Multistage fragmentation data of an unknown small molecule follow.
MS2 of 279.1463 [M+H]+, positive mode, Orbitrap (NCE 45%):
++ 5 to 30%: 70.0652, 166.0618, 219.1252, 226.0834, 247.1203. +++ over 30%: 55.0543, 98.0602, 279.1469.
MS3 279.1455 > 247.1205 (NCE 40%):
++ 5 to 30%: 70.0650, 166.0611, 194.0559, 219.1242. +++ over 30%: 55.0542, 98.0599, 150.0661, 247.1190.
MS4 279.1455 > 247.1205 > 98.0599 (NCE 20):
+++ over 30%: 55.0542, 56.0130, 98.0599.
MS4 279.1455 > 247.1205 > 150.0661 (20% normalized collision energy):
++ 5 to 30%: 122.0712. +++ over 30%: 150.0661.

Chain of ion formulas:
C13H19N4O3+ -(CH4O)-> C12H15N4O2+ -(C7H7N3O)-> C5H8NO+
C13H19N4O3+ -(CH4O)-> C12H15N4O2+ -(C5H7NO)-> C7H8N3O+
Question: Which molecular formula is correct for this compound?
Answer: C13H18N4O3
Question: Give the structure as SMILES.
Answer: COC(=O)C1CCc2nnc(C(=O)N3CCCC3)n2C1
